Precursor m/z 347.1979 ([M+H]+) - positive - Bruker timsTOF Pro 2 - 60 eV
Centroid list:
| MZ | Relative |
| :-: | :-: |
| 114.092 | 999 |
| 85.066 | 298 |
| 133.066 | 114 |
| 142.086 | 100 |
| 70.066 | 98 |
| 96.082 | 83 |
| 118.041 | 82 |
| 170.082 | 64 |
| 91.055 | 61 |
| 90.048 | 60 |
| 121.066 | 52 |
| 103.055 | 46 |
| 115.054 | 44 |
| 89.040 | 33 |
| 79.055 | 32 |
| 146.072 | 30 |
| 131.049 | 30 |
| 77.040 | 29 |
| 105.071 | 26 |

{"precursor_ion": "C19H27N2O4+", "formula": "C19H26N2O4", "groups": "amide, lactam, alcohol, methoxy, benzene ring", "smiles": "COc1cccc(C2(CNC(=O)CN3CCCCC(O)C3=O)CC2)c1"}
